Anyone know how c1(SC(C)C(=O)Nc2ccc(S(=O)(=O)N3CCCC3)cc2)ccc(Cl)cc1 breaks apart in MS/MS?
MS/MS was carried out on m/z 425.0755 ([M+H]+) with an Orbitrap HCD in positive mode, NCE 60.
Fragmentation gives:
58.995 ... 20% C2H3S+; 70.065 ... 96% C4H8N+; 91.054 ... 100%; 108.044 ... 43%; 117.057 ... 79% C8H7N+; 118.065 ... 54% C8H8N+; 127.018 ... 27% C9H3O+; 134.060 ... 36%; 146.060 ... 57% C9H8NO+; 147.067 ... 27%;
171.003 ... 37% C8H8ClS+; 227.076 ... 31%
